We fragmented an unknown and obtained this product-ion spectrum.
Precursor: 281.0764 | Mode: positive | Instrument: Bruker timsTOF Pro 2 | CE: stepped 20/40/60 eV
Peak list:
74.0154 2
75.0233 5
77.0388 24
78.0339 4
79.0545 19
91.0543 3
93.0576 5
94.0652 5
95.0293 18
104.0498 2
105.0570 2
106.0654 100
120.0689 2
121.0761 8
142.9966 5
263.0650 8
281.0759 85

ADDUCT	[M+H]+
FORMULA	C13H13FN2O2S
SMILES	Cc1cccnc1CNS(=O)(=O)c1ccc(F)cc1
